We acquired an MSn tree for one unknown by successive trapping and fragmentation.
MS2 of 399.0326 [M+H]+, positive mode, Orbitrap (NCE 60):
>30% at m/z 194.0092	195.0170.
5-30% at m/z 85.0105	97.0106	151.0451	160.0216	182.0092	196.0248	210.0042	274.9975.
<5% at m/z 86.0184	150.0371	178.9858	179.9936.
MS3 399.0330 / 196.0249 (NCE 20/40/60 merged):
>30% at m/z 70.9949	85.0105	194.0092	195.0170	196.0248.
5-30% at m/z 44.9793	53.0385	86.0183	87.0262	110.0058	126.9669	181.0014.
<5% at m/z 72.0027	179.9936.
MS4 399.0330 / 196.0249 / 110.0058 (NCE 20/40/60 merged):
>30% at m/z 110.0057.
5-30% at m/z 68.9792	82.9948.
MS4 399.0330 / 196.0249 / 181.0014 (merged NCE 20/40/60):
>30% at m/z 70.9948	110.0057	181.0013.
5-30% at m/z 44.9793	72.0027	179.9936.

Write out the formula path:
C16H19N2O2S4+, minus C7H9NO2S2 gives C9H10NS2+, minus C4H6S gives C5H4NS+
C16H19N2O2S4+, minus C7H9NO2S2 gives C9H10NS2+, minus CH3 gives C8H7NS2+
Composition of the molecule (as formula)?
C16H18N2O2S4
Report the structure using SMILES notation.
CCc1csc(-c2ccc(S(=O)(=O)NC(CC)c3cccs3)s2)n1
Assigned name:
5-(4-ETHYL-1,3-THIAZOL-2-YL)-N-[1-(THIOPHEN-2-YL)PROPYL]THIOPHENE-2-SULFONAMIDE
